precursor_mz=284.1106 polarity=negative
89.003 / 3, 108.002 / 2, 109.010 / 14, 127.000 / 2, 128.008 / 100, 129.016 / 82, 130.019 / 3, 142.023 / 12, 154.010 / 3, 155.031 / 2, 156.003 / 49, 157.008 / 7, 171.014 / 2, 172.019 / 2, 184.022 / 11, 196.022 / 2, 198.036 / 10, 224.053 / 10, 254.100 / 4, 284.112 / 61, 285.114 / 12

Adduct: [M-H]-
Formula: C14H17F2NO3
Smiles: O=C(c1cc(F)c(O)c(F)c1)N1CCCC1CCCO
Instrument: Bruker timsTOF Pro 2
Collision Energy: 40 eV
Ccs: 167.9
